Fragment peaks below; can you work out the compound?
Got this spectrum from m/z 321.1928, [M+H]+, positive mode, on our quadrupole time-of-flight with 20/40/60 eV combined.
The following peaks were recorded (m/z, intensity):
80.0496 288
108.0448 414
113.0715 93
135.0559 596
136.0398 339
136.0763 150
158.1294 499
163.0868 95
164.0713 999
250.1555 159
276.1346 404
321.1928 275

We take [M+H]+, so the intact neutral weighs 321.1928 - 1.0073 = 320.1855 Da.
Got 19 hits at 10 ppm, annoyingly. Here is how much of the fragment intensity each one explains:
C9H24N10OS 0.0 ppm, 83%
C16H24N4O3 +2.1 ppm, 100%
C11H25ClN8O +4.8 ppm, 69%
In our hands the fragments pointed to C16H24N4O3: +2.1 ppm, RDBE 7.
Observed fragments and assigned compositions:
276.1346 C14H18N3O3+, loss of dimethylamine or ethylamine (C2H7N)
164.0713 C9H10NO2+, loss of C7H15N3O
158.1294 C7H16N3O+, loss of C9H9NO2
136.0398 C7H6NO2+, loss of C9H19N3O
135.0559 C7H7N2O+, loss of C9H18N2O2
108.0448 C6H6NO+, loss of C10H19N3O2
80.0496 C5H6N+, loss of C11H19N3O3
Spectrum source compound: CCNC(=O)N1CCC(NC(=O)Cc2cccc(OCC)n2)C1, C16H24N4O3.
